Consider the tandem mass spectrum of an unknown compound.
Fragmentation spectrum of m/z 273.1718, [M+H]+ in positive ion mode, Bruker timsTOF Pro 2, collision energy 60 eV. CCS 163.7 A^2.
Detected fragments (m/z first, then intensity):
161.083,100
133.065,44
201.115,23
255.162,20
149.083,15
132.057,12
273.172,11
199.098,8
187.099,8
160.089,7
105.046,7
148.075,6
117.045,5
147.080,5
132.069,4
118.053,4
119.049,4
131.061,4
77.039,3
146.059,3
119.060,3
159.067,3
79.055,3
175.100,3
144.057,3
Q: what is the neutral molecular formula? C15H20N4O
Enter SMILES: Cn1ncc2c(N3CC4CCC(O)CC4C3)ccnc21
